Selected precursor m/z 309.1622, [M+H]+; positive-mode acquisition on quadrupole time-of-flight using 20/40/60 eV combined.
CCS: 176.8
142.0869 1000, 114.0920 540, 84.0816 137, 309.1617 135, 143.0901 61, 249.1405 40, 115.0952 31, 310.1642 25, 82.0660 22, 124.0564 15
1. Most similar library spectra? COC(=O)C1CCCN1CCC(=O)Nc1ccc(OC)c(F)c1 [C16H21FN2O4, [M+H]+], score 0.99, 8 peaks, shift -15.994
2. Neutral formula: C16H21FN2O3
3. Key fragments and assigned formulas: 249.1405 C14H18FN2O+, 142.0869 C7H12NO2+, 114.0920 C6H12NO+, 84.0816 C5H10N+
4. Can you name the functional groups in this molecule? ester, amide, methoxy, tertiary amine, benzene ring, pyrrolidine, aryl fluoride
5. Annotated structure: COC(=O)C1CCCN1CCC(=O)Nc1ccc(C)c(F)c1
6. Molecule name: methyl 1-{2-[(3-fluoro-4-methylphenyl)carbamoyl]ethyl}pyrrolidine-2-carboxylate
